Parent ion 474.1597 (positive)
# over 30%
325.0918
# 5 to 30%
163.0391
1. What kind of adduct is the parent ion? [M+NH4]+
2. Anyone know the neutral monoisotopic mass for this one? 456.1268
3. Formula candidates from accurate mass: C20H24O12 (-2.0 ppm), C28H16F4N2 (+2.0 ppm), C13H23F2N8O4PS (-2.2 ppm); 171 CHNOPSFCl formulas within 5 ppm
4. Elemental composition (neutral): C20H24O12
5. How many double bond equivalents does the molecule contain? 9
6. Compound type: Coumarin glycosides
7. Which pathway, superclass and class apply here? Shikimates and Phenylpropanoids; Coumarins
8. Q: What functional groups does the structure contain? alcohol, glycoside, benzene ring
9. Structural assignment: O=c1ccc2ccc(OC3OC(COC4OCC(O)C(O)C4O)C(O)C(O)C3O)cc2o1
10. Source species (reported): Stellera chamaejasme
11. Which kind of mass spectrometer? Orbitrap ID-X
12. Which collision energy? 15% (normalized)
